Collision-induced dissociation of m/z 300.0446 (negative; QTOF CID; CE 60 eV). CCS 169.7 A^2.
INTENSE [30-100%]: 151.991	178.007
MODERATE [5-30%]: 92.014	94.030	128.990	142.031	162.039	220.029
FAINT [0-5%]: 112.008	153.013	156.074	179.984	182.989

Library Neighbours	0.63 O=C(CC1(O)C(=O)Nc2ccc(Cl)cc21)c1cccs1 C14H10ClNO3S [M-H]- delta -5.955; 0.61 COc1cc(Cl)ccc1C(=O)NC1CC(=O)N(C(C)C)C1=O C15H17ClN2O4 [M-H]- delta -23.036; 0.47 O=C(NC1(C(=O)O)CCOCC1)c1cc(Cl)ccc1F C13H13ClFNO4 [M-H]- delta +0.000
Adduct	[M-H]-
Candidate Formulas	C13H13ClFNO4 (+0.5 ppm), C13H16ClNO3S (-6.9 ppm), C10H12F4NO3P (+9.2 ppm); 53 CHNOPSFCl formulas within 10 ppm
Formula	C13H13ClFNO4
Rdbe	7
Groups	carboxylic acid; amide; methoxy; benzene ring; aryl fluoride; aryl chloride
Smiles	COC1CC(NC(=O)c2cc(Cl)ccc2F)(C(=O)O)C1
